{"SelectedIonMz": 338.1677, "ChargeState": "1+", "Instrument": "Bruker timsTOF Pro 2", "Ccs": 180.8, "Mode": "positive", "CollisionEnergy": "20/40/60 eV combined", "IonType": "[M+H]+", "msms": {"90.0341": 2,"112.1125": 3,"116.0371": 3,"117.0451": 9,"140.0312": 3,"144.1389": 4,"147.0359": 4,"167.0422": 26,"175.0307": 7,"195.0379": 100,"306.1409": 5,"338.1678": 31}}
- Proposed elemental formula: C17H21F2N3O2
- Can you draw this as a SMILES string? C(F)(F)c1nc2cc(C(=O)N3CCC(OC)C(C)(C)C3)ccc2[nH]1
